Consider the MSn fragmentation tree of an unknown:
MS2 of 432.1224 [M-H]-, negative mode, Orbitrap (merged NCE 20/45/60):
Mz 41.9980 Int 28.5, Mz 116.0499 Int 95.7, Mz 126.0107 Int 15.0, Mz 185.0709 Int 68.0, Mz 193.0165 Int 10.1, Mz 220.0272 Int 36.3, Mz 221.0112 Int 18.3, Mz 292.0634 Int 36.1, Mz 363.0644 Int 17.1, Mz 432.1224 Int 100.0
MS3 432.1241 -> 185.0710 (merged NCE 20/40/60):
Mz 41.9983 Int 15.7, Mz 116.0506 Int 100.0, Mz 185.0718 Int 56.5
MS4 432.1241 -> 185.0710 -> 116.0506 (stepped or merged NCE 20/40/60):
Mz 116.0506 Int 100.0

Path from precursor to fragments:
C23H19ClN5O2- -(C12H10ClN3O)-> C11H9N2O- -(C3H3NO)-> C8H6N-
Write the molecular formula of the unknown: C23H20ClN5O2. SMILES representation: O=C(c1cc2ccccc2[nH]1)N1CCN(c2ccc(=O)n(-c3ccc(Cl)cc3)n2)CC1. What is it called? 2-(4-CHLOROPHENYL)-6-[4-(1H-INDOLE-2-CARBONYL)PIPERAZIN-1-YL]-2,3-DIHYDROPYRIDAZIN-3-ONE.
